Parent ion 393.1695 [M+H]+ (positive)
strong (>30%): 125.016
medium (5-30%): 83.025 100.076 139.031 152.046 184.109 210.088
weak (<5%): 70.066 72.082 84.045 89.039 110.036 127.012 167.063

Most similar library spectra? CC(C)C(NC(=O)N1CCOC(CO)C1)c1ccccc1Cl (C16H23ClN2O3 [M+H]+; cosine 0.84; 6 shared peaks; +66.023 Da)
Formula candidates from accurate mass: C19H25ClN4O3 (+1.8 ppm), C14H30F2N2O4S2 (+1.8 ppm), C13H26F2N2O9 (+4.0 ppm), C15H29N4O4PS (-6.3 ppm), C18H30FO4PS (+9.1 ppm); 129 CHNOPSFCl formulas within 10 ppm
Molecular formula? C19H25ClN4O3
Top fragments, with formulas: 210.088 C9H12N3O3+, 184.109 C8H14N3O2+, 152.046 C6H6N3O2+, 125.016 C7H6Cl+, 100.076 C5H10NO+, 83.025 C3H3N2O+
Functional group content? urea, benzene ring, morpholine, aryl chloride
Molecular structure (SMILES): c1(Cl)ccccc1C(NC(=O)N1CC(C)OC(c2nc(C)no2)C1)C(C)C
Instrument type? Bruker timsTOF Pro 2
CE: 40 eV
CCS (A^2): 187.2
